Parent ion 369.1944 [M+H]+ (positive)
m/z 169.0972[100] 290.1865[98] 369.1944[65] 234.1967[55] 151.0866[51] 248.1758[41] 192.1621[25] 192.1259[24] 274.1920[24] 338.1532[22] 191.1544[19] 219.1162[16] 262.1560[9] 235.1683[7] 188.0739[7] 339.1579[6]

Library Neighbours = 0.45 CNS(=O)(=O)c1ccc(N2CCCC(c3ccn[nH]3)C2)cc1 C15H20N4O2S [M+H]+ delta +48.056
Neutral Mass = 368.1882
Candidate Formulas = C19H29ClN2O3 (+1.2 ppm), C17H28N4O3S (-3.0 ppm), C14H30Cl2N6O (+3.6 ppm), C17H25F5N2O (-4.3 ppm); 27 CHNOPSFCl formulas within 5 ppm
Formula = C17H28N4O3S
Fragments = 338.1532 C16H24N3O3S+; 290.1865 C16H24N3O2+; 274.1920 C16H24N3O+; 248.1758 C14H22N3O+; 234.1967 C14H24N3+; 219.1162 C9H19N2O2S+; 192.1259 C11H16N2O+; 151.0866 C8H11N2O+
Neutral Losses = CH5N (methylamine) to 338.1532
Smiles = CN=S1(=O)CCC2(CC1)CN(C(=O)c1nc[nH]c1C(C)(C)C)CCO2
Instrument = Orbitrap ID-X
Collision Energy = NCE 30%
